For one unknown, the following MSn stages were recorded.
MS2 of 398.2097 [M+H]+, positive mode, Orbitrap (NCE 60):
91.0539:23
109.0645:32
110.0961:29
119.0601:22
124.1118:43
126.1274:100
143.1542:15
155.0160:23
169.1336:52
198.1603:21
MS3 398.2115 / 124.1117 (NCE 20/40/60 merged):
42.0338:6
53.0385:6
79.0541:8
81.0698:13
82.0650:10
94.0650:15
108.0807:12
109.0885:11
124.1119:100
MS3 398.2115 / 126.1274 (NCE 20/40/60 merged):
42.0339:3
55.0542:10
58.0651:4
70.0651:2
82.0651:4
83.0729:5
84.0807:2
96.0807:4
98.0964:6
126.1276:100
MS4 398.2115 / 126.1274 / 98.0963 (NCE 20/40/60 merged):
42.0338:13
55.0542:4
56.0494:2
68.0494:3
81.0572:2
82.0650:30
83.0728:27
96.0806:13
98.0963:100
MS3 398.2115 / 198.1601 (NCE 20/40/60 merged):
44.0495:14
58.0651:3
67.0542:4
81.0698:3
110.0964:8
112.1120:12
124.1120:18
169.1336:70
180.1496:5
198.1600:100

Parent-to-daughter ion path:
C19H32N3O4S+, minus C11H18N2O4S gives C8H14N+
C19H32N3O4S+, minus C11H16N2O4S gives C8H16N+, minus C2H4 gives C6H12N+
C19H32N3O4S+, minus C9H12O3S gives C10H20N3O+
Formula	C19H31N3O4S
Smiles	Cc1ccc(S(=O)(=O)NC(C(=O)NCC2(C)CCN(C)CC2)C(C)O)cc1
